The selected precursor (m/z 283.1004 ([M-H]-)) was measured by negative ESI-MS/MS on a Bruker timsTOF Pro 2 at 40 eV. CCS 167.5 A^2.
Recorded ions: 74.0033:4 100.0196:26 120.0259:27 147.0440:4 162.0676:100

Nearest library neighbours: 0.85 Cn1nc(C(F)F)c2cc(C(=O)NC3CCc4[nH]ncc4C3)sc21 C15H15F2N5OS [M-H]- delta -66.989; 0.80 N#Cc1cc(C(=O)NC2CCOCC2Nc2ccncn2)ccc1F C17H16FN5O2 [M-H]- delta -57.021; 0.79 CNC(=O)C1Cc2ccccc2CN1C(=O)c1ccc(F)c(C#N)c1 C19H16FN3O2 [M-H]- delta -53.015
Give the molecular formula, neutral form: C15H13FN4O
State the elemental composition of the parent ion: C15H12FN4O-
Assigned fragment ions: 162.0676 C8H8N3O-, 147.0440 C7H5N3O-, 120.0259 C7H3FN-, 100.0196 C7H2N-, 74.0033 C5N-
Identify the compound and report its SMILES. Cc1c(C2CC2)n[nH]c1NC(=O)c1ccc(F)c(C#N)c1
